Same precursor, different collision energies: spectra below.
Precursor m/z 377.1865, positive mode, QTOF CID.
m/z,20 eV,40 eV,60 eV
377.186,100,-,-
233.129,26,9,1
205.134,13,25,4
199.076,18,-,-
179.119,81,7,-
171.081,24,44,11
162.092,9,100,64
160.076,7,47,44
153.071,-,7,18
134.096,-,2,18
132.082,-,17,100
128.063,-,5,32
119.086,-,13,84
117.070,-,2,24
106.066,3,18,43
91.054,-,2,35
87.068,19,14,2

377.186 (C23H25N2O3+) dominates at low energy and 132.082 (C9H10N+) at high energy.
Which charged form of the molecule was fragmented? [M+H]+. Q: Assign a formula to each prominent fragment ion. 233.129 C13H17N2O2+; 205.134 C12H17N2O+; 199.076 C13H11O2+; 179.119 C10H15N2O+; 171.081 C12H11O+; 162.092 C10H12NO+; 160.076 C10H10NO+; 153.071 C12H9+. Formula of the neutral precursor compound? C23H24N2O3. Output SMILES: CC(Oc1cccc2ccccc12)C(=O)Nc1ccc(CC(=O)N(C)C)cc1.
